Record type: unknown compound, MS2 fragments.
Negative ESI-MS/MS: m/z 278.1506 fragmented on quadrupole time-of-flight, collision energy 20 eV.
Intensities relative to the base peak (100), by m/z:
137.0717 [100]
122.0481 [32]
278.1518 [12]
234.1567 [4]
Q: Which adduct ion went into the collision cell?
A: [M-H]-
Q: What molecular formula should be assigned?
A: C14H21N3O3
Q: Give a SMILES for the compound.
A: COc1ncc(C)cc1NC(=O)NC1(C)CCOCC1
